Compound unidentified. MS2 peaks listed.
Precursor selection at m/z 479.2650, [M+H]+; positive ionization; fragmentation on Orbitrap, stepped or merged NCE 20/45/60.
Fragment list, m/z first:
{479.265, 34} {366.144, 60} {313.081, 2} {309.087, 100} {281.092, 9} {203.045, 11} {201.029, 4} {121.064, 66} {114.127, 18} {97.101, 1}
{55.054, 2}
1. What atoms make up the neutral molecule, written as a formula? C27H34N4O4
2. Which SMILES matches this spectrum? CCC1CCCCN1CCCNC(=O)c1ccc2c(=O)n(Cc3ccc(OC)cc3)c(=O)[nH]c2c1
